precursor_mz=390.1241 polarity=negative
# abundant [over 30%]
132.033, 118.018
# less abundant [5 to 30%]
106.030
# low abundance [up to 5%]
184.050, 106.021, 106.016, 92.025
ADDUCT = [M-H]-
NEUTRAL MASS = 391.1314
FORMULA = C17H21N5O4S
NAME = N-[(2R,3S)-2-(1-ethyl-1H-pyrazol-4-yl)oxan-3-yl]-3-methyl-[1,2]oxazolo[5,4-b]pyridine-5-sulfonamide
SMILES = CCn1cc(C2OCCCC2NS(=O)(=O)c2cnc3onc(C)c3c2)cn1
INSTRUMENT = Bruker timsTOF Pro 2
COLLISION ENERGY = 60 eV
CCS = 187.6
